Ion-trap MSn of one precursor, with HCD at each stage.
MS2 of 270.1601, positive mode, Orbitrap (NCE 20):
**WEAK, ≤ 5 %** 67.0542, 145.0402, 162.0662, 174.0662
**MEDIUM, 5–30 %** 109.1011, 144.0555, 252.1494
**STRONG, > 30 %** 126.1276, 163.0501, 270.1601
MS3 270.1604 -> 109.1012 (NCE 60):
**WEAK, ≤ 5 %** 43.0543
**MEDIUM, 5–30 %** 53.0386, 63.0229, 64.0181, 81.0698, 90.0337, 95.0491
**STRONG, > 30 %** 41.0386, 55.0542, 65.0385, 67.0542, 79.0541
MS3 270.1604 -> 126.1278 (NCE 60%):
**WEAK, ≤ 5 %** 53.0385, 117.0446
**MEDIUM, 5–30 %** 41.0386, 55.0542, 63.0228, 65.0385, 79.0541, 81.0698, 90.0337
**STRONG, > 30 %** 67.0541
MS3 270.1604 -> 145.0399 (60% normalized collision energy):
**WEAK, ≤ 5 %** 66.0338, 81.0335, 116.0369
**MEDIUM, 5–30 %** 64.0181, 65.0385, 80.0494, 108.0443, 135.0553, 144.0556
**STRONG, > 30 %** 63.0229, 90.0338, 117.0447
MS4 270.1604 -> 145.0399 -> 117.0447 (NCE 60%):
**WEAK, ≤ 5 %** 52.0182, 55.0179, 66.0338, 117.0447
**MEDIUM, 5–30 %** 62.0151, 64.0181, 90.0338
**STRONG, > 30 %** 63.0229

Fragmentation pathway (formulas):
C16H20N3O+ -(C8H7N3O)-> C8H13+
C16H20N3O+ -(C8H4N2O)-> C8H16N+
C16H20N3O+ -(C8H15N)-> C8H5N2O+ -(CO)-> C7H5N2+
By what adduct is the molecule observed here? [M+H]+. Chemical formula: C16H19N3O. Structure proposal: c12ncccc1[nH]cc2C(=O)N1CCCC1C1CCC1.
